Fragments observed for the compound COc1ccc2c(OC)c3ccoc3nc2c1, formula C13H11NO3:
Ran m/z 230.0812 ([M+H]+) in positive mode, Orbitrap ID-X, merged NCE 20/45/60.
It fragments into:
144.044 4
158.060 8 C10H8NO+
159.068 21
172.039 5 C10H6NO2+
186.055 9 C11H8NO2+
187.063 8 C11H9NO2+
215.058 46 C12H9NO3+
230.081 100 C13H12NO3+
